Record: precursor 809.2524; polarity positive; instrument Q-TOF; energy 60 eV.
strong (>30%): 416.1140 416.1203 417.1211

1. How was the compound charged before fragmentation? [2M+Na]+
2. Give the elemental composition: C19H18F3N3O3
